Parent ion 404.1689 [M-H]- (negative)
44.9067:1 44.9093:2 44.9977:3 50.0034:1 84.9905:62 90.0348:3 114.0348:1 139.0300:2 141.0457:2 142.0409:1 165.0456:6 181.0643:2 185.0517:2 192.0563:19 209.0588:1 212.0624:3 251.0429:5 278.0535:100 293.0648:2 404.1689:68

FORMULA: C20H22F3N5O
FRAGMENTS: 192.0563 C12H6N3-; 84.9905 CF3O-
SMILES: CN1CCC(CNc2ccc3ncc(-c4cccc(OC(F)(F)F)c4)n3n2)CC1
INSTRUMENT: Orbitrap ID-X, MSn scans merged into one pseudo-MS2
COLLISION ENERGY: NCE 20/40/45/60 merged
